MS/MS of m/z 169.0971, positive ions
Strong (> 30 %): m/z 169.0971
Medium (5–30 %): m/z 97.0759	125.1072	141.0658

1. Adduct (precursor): [M+H]+
2. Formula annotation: C8H12N2O2
3. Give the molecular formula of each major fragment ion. 141.0658 C6H9N2O2+; 125.1072 C7H13N2+; 97.0759 C5H9N2+
4. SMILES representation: CCn1nc(C)c(C(=O)O)c1C
5. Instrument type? Orbitrap ID-X
6. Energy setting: 20% (normalized)
